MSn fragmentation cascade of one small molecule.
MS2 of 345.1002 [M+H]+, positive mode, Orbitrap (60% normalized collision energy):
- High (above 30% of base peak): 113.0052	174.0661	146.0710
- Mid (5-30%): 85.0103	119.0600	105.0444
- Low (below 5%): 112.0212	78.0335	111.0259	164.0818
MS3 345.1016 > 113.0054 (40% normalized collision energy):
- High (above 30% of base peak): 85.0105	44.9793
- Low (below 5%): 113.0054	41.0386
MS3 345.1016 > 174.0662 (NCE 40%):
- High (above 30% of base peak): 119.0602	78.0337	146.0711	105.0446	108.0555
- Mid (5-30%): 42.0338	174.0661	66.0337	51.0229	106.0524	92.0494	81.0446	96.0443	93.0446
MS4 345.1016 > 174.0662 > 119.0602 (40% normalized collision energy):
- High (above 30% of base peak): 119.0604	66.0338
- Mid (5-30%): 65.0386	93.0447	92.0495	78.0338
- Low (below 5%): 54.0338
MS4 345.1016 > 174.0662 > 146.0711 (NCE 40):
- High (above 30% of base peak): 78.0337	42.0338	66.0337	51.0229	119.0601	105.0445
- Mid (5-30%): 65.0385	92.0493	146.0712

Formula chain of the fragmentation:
C16H17N4O3S+ -(C7H9NO2S)-> C9H8N3O+ -(C2HNO)-> C7H7N2+
C16H17N4O3S+ -(C7H9NO2S)-> C9H8N3O+ -(CO)-> C8H8N3+
1. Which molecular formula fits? C16H16N4O3S
2. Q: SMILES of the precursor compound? Cc1cc2ncc(C(=O)NC(CC(=O)O)c3cccs3)c(C)n2n1
